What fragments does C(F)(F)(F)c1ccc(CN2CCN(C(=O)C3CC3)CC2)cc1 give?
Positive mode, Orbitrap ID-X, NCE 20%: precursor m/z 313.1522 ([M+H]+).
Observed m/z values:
peak_list <- data.frame(mz = c(69.033, 112.076, 138.091, 245.126, 270.111, 313.153),
  intensity = c(0.17, 0.02, 0.03, 0.64, 0.18, 1.00),
  ion = c("C4H5O+", "C6H10NO+", "C8H12NO+", "C12H16F3N2+", "C14H15F3NO+", "C16H20F3N2O+"))
